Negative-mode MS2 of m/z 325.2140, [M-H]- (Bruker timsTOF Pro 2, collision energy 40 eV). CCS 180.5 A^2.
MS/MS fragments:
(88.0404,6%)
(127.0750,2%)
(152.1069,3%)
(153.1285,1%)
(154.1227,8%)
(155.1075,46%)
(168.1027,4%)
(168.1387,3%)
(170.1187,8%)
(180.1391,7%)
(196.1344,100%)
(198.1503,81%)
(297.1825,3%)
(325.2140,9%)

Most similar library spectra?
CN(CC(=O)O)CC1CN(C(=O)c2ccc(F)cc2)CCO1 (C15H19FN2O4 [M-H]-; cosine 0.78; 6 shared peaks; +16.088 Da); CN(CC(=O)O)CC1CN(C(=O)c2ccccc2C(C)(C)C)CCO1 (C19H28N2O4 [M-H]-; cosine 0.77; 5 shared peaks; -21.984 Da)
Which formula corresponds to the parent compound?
C17H30N2O4
Detected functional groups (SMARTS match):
carboxylic acid; amide; tertiary amine; morpholine
Which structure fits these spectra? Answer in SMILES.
CN(CC(=O)O)CC1CN(C(=O)C2(CC(C)C)CCC2)CCO1
